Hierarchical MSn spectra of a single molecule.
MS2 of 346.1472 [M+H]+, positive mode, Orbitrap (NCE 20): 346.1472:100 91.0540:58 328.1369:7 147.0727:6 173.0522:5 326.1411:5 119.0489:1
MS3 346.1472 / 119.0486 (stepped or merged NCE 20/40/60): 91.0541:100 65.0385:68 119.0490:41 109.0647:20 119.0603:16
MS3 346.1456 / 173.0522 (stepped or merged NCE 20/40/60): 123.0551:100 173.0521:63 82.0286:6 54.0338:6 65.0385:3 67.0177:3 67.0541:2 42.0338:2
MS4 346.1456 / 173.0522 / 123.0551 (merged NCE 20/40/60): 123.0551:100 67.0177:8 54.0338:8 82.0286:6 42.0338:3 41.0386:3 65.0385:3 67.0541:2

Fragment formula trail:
C17H18F2N5O+, minus C10H11N3 gives C7H7F2N2O+, minus CF2 gives C6H7N2O+
{"formula": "C17H17F2N5O", "smiles": "Cc1nn(C(F)F)c(C)c1C(=O)Nc1ccn(Cc2ccccc2)n1"}
